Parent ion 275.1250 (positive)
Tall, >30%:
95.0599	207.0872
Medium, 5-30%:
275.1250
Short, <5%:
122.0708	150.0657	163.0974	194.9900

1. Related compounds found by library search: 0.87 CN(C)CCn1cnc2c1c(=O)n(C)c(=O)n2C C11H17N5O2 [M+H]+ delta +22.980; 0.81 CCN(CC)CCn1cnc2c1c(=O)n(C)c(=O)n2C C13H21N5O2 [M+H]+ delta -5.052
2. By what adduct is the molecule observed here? [M+H]+
3. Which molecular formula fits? C12H14N6O2
4. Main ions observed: 207.0872 C9H11N4O2+, 95.0599 C5H7N2+
5. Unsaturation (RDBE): 9
6. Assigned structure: C(Cn1cccn1)n1cnc2c1c(=O)n(C)c(=O)n2C
7. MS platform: Orbitrap ID-X
8. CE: NCE 30
